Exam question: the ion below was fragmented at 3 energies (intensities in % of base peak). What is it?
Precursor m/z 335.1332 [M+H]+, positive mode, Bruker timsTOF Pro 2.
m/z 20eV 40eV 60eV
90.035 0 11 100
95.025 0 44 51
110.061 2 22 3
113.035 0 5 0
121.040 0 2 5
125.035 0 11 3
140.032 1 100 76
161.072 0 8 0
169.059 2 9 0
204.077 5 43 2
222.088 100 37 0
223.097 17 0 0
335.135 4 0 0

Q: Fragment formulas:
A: 222.088 C10H12N3O3+; 140.032 C4H5F3NO+; 125.035 C5H5N2O2+; 110.061 C6H8NO+
Q: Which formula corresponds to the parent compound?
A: C13H17F3N4O3
Q: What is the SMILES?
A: CN(CC(F)(F)F)C(=O)N1CCC(n2ccc(C(=O)O)n2)CC1
